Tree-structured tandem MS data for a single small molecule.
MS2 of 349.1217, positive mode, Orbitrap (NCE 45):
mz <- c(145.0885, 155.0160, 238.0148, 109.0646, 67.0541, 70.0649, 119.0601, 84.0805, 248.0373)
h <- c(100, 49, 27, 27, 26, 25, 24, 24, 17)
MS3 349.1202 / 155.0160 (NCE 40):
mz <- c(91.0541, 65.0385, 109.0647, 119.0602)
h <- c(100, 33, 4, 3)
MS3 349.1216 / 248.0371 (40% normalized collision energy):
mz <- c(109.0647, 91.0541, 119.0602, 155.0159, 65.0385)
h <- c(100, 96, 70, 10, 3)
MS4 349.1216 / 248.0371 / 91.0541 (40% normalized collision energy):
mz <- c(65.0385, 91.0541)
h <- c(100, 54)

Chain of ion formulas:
C17H21N2O4S+, minus C10H14N2O2 gives C7H7O2S+
C17H21N2O4S+, minus C5H11NO gives C12H10NO3S+, minus C5H3NO3S gives C7H7+
Adduct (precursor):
[M+H]+
Proposed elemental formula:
C17H20N2O4S
Canonical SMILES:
Cc1ccc(S(=O)(=O)n2ccc(C(=O)N3CCC(CO)C3)c2)cc1
